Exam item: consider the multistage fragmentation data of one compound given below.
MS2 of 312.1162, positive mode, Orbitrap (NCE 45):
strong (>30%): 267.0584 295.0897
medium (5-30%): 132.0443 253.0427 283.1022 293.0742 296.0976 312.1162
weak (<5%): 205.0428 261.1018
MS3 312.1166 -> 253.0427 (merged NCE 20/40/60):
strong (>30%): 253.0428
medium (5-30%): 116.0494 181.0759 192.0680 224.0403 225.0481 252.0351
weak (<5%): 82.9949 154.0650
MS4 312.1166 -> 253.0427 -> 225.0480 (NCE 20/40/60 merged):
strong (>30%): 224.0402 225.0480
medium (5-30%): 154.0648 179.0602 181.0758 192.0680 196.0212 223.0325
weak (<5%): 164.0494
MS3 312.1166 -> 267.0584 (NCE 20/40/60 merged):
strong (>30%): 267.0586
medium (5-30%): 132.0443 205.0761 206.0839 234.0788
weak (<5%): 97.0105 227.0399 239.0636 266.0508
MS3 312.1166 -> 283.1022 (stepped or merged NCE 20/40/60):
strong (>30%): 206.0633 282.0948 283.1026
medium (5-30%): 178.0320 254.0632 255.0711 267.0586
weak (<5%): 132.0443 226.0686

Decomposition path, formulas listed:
C17H18N3OS+ -(C3H9N)-> C14H9N2OS+ -(CO)-> C13H9N2S+
C17H18N3OS+ -(C2H7N)-> C15H11N2OS+
C17H18N3OS+ -(HN2)-> C17H17NOS+
Adduct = [M+H]+
Formula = C17H17N3OS
Smiles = c12c(sc3nc(Cc4ccccc4)n(N)c(=O)c13)CCCC2
